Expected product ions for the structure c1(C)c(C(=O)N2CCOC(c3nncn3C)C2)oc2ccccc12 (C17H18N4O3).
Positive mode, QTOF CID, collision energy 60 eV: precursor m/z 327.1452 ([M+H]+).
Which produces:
- +++ (above 30% of base peak): 103.055 [C8H7+], 159.045 [C10H7O2+]
- ++ (5-30%): 77.039 [C6H5+], 115.055 [C9H7+], 131.050 [C9H7O+]
- + (below 5%): 84.056 [C3H6N3+], 97.064, 102.047 [C8H6+]
Ion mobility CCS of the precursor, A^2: 175.3
